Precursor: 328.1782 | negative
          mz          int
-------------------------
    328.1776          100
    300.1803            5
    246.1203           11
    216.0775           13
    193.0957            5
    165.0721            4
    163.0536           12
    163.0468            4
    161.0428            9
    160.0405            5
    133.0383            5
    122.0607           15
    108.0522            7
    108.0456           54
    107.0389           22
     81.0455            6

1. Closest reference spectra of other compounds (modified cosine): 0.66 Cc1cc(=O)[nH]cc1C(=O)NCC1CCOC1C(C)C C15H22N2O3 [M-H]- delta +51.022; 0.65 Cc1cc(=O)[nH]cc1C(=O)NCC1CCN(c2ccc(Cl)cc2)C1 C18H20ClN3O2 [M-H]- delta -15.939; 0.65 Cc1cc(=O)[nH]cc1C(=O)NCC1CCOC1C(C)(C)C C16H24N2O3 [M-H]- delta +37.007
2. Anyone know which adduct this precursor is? [M-H]-
3. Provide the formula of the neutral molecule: C17H23N5O2
4. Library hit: 4-[4-ethyl-3-(1-methyl-1H-imidazol-2-yl)piperazine-1-carbonyl]-6-methylpyridin-2-ol
5. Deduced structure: n1c(C)cc(C(=O)N2CCN(CC)C(c3nccn3C)C2)cc1O
6. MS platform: Bruker timsTOF Pro 2
7. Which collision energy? 40 eV
8. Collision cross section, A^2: 180.8
